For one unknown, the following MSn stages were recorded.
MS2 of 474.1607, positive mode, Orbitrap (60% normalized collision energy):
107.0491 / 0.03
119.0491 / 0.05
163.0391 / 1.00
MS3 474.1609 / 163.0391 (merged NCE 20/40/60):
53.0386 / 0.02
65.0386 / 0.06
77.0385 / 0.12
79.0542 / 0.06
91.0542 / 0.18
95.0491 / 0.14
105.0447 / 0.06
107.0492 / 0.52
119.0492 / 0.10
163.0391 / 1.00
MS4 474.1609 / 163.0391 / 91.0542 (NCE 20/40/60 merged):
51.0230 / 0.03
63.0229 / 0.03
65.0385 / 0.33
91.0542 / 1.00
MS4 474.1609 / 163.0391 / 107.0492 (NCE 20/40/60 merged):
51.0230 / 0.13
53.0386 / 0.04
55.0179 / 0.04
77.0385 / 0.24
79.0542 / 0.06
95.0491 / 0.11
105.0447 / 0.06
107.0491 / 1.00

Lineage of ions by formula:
C20H28NO12+, minus C11H21NO9 gives C9H7O3+, minus C2O2 gives C7H7O+
Which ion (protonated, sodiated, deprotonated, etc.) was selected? [M+NH4]+. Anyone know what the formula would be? C20H24O12. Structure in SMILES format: O=c1ccc2ccc(OC3OC(COC4OCC(O)C(O)C4O)C(O)C(O)C3O)cc2o1. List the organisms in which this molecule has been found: Stellera chamaejasme.
